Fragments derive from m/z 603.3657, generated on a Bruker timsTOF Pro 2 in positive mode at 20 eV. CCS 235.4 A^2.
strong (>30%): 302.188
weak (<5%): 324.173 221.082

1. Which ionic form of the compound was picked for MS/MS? [2M+H]+
2. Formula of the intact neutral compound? C17H23N3O2
3. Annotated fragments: 302.188 C17H24N3O2+
